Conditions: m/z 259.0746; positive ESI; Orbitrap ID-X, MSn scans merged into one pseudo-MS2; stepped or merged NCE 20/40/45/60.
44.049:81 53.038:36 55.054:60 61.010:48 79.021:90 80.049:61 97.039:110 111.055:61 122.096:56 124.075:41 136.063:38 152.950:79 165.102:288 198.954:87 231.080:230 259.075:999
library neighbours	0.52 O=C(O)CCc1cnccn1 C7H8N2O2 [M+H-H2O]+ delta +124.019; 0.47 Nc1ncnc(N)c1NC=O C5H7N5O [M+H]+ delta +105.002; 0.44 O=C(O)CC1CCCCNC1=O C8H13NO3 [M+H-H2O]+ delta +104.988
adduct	[M+H-H2O]+
candidate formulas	C10H16N2O5S (-0.4 ppm), C8H18F2N2O2S2 (+0.4 ppm), C8H10F2N6O3 (-1.3 ppm); 20 CHNOPSFCl formulas within 5 ppm
formula	C10H16N2O5S
neutral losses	CO (carbon monoxide) to 231.080
smiles	O=S1(=O)CC2NC(=O)NC2C1CCCCC(=O)O
name	Biotin sulfone
